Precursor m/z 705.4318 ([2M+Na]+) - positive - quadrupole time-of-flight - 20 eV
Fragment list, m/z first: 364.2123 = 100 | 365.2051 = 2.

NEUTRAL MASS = 341.2216
FORMULA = C19H27N5O
RDBE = 9
